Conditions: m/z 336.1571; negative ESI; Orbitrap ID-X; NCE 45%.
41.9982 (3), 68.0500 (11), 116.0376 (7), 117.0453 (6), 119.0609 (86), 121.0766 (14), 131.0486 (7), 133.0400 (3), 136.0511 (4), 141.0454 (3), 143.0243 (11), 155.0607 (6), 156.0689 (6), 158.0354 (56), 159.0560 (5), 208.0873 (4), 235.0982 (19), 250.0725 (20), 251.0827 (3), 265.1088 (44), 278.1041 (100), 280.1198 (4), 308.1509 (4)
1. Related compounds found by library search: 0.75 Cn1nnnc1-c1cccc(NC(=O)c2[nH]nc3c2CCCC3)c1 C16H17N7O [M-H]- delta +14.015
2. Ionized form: [M-H]-
3. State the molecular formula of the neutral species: C17H19N7O
4. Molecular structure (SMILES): CCn1nnnc1-c1cccc(NC(=O)c2cnc3n2CCCC3)c1
